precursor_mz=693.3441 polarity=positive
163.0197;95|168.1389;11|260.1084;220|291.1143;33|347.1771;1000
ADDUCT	[2M+H]+
FORMULA	C19H23FN2O3
SMILES	CCC1CN(C(=O)c2cc3cc(F)ccc3o2)CC1N1CCOCC1
INSTRUMENT	Bruker timsTOF Pro 2
COLLISION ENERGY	stepped 20/40/60 eV
CCS	251.2
